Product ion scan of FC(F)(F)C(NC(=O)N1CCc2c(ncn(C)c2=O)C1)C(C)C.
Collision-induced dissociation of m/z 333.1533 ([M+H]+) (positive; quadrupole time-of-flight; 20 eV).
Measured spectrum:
m/z	I(rel)	annotation
149.072	5
166.099	5
192.078	100	C9H10N3O2+
333.154	21	C14H20F3N4O2+
Ion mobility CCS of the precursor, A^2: 176.0
